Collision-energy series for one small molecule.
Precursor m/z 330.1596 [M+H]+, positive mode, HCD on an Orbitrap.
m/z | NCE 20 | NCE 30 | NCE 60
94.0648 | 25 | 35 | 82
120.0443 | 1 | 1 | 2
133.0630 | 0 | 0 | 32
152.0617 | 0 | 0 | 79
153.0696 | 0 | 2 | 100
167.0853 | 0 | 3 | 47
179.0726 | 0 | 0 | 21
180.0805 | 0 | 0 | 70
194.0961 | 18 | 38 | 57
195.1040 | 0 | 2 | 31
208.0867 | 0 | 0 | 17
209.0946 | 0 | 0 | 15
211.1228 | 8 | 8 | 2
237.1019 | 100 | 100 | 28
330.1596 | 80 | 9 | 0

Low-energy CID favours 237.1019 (C15H13N2O+), whereas high-energy CID favours 153.0696 (C12H9+).
Q: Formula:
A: C21H19N3O
Q: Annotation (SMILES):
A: CC(=NNC(=O)Nc1ccccc1)c1ccc(-c2ccccc2)cc1
